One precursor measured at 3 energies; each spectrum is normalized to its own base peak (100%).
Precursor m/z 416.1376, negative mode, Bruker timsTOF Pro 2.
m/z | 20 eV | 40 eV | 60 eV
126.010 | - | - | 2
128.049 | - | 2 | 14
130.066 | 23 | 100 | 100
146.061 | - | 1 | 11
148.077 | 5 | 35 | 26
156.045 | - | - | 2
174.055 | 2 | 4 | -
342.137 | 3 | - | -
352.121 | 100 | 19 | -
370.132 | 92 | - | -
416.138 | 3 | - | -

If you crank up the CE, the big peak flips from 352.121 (C20H19ClN3O-) to 130.066 (C9H8N-).
adduct: [M+HCOO]-
fragments: 370.132 C20H21ClN3O2-; 352.121 C20H19ClN3O-; 148.077 C9H10NO-; 146.061 C9H8NO-; 130.066 C9H8N-; 128.049 C9H6N-
formula: C20H22ClN3O2
smiles: O=C(NC1CCN(c2cccc(Cl)c2)C1)NC1c2ccccc2CC1O
